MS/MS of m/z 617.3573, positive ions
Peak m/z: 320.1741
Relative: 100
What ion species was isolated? [2M+Na]+. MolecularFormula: C18H23N3O. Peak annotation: 320.1741 C18H23N3NaO+. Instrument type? Bruker timsTOF Pro 2. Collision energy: 40 eV. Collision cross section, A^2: 247.8.
